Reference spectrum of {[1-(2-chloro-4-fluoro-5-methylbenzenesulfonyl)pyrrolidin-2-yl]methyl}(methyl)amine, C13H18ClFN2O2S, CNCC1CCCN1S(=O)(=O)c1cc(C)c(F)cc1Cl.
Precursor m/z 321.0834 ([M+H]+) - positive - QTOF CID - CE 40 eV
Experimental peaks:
70.0657; 3 / 82.0656; 5 / 83.0733; 2 / 84.0814; 4 / 96.0811; 6 / 98.0970; 10 / 107.0296; 5 / 131.0065; 6 / 143.0063; 91 / 159.0015; 63 / 171.0126; 44 / 190.9731; 2 / 206.9685; 100 / 235.9949; 5 / 290.0421; 8
